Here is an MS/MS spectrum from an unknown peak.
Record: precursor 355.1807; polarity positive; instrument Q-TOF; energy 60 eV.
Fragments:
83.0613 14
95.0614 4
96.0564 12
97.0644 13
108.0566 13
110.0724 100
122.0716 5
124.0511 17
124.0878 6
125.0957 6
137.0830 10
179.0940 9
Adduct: [M+H]+
Formula: C16H26N4O3S
Smiles: Cn1cc(N2CCN(S(=O)(=O)CC3(C)CCCCC3)CC2=O)cn1
